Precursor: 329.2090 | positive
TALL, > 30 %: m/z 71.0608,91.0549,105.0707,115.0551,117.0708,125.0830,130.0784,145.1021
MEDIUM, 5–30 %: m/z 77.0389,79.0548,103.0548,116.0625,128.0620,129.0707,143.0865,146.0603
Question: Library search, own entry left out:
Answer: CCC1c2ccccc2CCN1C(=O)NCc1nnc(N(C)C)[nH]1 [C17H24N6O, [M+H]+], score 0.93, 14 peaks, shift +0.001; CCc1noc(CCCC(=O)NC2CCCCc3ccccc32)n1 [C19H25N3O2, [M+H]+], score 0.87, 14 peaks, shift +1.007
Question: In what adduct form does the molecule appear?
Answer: [M+H]+
Question: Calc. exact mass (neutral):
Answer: 328.2012
Question: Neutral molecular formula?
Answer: C17H24N6O
Question: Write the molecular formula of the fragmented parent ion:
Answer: C17H25N6O+
Question: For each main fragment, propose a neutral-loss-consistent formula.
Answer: 125.0830 C5H9N4+; 117.0708 C9H9+; 105.0707 C8H9+; 91.0549 C7H7+; 71.0608 C3H7N2+
Question: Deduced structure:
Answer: CCC1Cc2ccccc2CN1C(=O)NCc1nnc(N(C)C)[nH]1
Question: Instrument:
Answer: Bruker timsTOF Pro 2
Question: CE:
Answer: 60 eV
Question: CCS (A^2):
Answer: 184.2
